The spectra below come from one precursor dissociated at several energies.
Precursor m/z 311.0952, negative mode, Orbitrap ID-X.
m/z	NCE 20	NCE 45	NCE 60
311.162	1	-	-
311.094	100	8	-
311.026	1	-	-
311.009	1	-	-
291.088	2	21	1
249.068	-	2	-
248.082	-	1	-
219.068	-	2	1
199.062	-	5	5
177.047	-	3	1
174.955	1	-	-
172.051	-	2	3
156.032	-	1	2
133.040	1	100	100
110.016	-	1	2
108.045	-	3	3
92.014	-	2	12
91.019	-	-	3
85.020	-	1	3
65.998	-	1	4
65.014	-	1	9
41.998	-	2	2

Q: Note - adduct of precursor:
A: [M-H]-
Q: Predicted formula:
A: C16H13FN4O2
Q: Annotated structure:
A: Oc1cccc(Nc2ncc(F)c(Nc3cccc(O)c3)n2)c1
